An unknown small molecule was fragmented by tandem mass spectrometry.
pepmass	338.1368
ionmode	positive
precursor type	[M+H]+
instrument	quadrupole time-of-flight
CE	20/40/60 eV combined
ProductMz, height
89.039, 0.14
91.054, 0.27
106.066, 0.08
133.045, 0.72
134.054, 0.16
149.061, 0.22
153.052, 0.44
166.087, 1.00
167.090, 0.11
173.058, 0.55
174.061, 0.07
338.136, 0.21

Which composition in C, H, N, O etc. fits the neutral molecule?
C18H18F3NO2
Output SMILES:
COCc1ccc(C(=O)NC(C)c2cccc(C(F)(F)F)c2)cc1
State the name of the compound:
4-(methoxymethyl)-N-{1-[3-(trifluoromethyl)phenyl]ethyl}benzamide
